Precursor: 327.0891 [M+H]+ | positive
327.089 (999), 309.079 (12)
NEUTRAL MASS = 326.0822
CANDIDATE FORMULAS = C18H15ClN2O2 (-1.2 ppm), C14H13F3N4S (+1.6 ppm), C11H15ClN8S (-3.3 ppm), C13H18ClF3N2S (-4.0 ppm); 37 CHNOPSFCl formulas within 5 ppm
FORMULA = C18H15ClN2O2
SMILES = Cc1ccc(-c2ccc(C(=O)NCc3cccnc3)o2)cc1Cl
INSTRUMENT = Orbitrap ID-X
COLLISION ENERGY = NCE 20
